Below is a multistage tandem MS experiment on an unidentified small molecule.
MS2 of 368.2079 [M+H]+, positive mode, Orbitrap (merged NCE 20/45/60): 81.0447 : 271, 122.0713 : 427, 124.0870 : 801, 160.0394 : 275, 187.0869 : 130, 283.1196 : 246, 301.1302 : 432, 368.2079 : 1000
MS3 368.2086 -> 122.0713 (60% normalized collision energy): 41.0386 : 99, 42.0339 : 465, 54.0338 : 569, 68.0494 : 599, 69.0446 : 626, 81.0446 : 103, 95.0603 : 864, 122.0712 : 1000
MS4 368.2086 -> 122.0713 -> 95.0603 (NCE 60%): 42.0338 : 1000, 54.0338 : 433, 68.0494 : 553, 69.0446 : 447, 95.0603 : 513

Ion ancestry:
C20H26N5O2+ -(C14H18N2O2)-> C6H8N3+ -(CHN)-> C5H7N2+
- Give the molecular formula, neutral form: C20H25N5O2
- Canonical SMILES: O=C(NCc1ccc(C(=O)N2CCCCC2)cc1)N1CCn2cncc2C1
